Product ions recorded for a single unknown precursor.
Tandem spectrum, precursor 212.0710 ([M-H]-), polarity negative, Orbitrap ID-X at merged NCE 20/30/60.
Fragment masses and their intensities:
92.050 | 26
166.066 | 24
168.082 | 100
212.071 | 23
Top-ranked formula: C13H11NO2. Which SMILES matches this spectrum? O=C(O)c1ccccc1Nc1ccccc1. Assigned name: N-phenylanthranilic acid.
